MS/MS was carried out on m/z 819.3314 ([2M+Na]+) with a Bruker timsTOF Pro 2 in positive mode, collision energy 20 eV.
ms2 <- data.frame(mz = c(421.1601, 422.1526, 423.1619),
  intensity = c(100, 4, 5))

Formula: C19H22N6O4
Precursor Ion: C38H44N12NaO8+
